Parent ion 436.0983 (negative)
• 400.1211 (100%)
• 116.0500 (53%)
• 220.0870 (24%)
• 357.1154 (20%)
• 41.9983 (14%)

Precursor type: [M+Cl]-
What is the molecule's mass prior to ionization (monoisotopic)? 401.1288
Formulas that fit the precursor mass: C22H16FN5O2 (+0.2 ppm), C13H19N7O8 (-1.5 ppm), C16H26F3NO3S2 (-4.3 ppm); 72 CHNOPSFCl formulas within 5 ppm
Molecular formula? C22H16FN5O2
Identify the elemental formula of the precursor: C22H16ClFN5O2-
Can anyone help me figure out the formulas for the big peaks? 400.1211 C22H15FN5O2-, 357.1154 C21H14FN4O-, 220.0870 C14H10N3-, 41.9983 CNO-
Which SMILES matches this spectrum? NC(=O)c1cc(NC(=O)c2cn(-c3ccccc3)nc2-c2ccncc2)ccc1F
Which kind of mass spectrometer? Orbitrap ID-X, MSn scans merged into one pseudo-MS2
Energy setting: stepped or merged NCE 15/20/40/60
